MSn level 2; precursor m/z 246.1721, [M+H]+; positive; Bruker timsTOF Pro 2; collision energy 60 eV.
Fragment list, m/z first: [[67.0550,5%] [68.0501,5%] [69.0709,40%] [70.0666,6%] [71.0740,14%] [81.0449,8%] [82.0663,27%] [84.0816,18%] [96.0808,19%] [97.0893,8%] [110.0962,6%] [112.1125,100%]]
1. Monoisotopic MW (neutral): 245.1640
2. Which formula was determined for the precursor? C13H20N5+
3. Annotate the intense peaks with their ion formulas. 112.1125 C7H14N+; 82.0663 C5H8N+; 69.0709 C5H9+
4. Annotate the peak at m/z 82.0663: C5H8N+
5. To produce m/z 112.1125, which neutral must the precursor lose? C6H6N4
6. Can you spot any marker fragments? 84.0816 = tetrahydropyridinium (piperidine type)
7. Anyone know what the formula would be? C13H19N5
8. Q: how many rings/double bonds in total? 7
9. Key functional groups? tertiary amine, aniline nitrogen, nitrile, piperidine, pyrimidine
10. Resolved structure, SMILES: CC1CC(N(C)c2nccc(C#N)n2)CCN1C
